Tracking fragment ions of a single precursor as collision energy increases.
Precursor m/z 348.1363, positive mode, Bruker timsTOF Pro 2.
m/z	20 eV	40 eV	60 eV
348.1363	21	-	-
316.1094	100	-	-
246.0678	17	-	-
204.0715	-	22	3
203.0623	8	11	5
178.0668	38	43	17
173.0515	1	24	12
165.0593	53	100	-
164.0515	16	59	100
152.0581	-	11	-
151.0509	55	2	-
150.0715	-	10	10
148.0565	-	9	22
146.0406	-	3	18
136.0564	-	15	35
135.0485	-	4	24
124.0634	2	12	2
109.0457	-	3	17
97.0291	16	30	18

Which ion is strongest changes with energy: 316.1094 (C16H15FN3O3+) at the low end, 164.0515 (C9H7FNO+) at the high end.
1. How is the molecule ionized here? [M+H]+
2. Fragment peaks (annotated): 316.1094 C16H15FN3O3+; 246.0678 C12H9FN3O2+; 178.0668 C10H9FNO+; 165.0593 C9H8FNO+; 164.0515 C9H7FNO+; 152.0581 C7H8N2O2+; 150.0715 C9H9FN+; 148.0565 C9H7FN+
3. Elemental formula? C17H18FN3O4
4. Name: 4-fluoro-5-{[5-(3-methoxyoxolan-3-yl)-1,3,4-oxadiazol-2-yl]methoxy}-2-methyl-1H-indole
5. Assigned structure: COC1(c2nnc(COc3ccc4[nH]c(C)cc4c3F)o2)CCOC1
